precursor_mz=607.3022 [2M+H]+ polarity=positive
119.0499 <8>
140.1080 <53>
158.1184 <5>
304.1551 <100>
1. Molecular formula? C17H21NO4
2. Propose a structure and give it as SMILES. O=C(O)CCC1CCCCN1C(=O)C1COc2ccccc21
3. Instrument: Bruker timsTOF Pro 2
4. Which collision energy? stepped 20/40/60 eV
5. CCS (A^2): 224.0
